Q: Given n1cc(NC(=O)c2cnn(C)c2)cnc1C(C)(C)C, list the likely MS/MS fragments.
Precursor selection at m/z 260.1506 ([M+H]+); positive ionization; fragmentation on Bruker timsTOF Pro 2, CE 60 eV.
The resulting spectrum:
81.045/3 "C4H5N2+"
82.030/7
96.056/3 "C4H6N3+"
109.040/100 "C5H5N2O+"
122.072/6
136.088/6 "C7H10N3+"
137.095/7
148.051/3
152.119/3 "C8H14N3+"
